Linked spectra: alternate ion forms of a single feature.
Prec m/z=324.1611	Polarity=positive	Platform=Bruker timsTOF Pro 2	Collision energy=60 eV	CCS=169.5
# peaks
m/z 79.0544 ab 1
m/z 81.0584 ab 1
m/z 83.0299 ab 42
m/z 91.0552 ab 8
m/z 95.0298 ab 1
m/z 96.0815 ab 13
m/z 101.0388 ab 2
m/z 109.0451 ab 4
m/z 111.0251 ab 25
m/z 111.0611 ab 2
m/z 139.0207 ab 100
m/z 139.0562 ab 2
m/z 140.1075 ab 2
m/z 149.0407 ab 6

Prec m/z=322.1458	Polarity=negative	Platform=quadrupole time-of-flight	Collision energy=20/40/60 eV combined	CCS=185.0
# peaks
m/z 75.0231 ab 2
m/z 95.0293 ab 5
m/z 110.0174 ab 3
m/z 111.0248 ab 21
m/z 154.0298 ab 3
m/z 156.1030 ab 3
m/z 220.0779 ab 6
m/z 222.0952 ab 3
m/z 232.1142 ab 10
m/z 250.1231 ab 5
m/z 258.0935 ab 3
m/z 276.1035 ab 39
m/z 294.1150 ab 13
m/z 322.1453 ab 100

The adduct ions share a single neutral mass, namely 323.1538 from 324.1611 as [M+H]+; 323.1531 from 322.1458 as [M-H]-.
{"formula": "C17H22FNO4", "fragments": "from the [M-H]- precursor, 294.1150 C15H17FNO4-; 276.1035 C15H15FNO3-; 232.1142 C14H15FNO-; 220.0779 C12H11FNO2-; 111.0248 C6H4FO-", "smiles": "CCOc1c(F)cccc1C(=O)N1CCCC(CCC(=O)O)C1"}
